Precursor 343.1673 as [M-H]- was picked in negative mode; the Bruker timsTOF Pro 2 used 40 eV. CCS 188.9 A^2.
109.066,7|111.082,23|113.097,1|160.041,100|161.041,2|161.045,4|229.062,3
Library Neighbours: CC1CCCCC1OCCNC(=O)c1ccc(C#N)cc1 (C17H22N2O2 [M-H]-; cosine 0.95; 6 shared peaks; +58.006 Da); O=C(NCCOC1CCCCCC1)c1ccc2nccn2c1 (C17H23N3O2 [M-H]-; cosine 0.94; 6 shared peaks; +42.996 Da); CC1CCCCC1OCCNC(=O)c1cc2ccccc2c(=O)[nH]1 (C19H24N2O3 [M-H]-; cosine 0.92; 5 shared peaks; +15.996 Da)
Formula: C19H24N2O4
Rdbe: 9
Smiles: CC1CCCCC1OCCNC(=O)c1ccc2c(c1)C(=O)N(C)C2=O
